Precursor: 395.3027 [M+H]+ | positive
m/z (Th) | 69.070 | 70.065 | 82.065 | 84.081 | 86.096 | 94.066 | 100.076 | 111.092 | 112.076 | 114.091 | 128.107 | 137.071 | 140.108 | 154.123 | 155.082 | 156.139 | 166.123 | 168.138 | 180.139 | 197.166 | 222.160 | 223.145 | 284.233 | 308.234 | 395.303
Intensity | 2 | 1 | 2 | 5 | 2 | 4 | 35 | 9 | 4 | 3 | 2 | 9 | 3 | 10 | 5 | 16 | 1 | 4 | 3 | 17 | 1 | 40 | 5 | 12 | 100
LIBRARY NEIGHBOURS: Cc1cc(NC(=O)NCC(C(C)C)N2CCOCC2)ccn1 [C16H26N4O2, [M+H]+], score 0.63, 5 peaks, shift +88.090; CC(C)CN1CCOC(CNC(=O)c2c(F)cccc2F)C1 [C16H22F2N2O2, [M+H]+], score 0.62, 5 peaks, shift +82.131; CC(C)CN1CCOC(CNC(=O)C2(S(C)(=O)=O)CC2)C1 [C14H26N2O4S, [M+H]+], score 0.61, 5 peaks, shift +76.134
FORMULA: C21H38N4O3
FRAGMENTS: 223.145 C12H19N2O2+, 197.166 C11H21N2O+, 100.076 C5H10NO+
DIAGNOSTIC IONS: 100.076 = methylene-morpholinium, 84.081 = tetrahydropyridinium (piperidine type)
SMILES: C1CN(CC(NC(=O)C2CCCN(C(=O)NC3CCCC3)C2)C(C)C)CCO1
INSTRUMENT: Bruker timsTOF Pro 2
COLLISION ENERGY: stepped 20/40/60 eV
CCS: 197.7
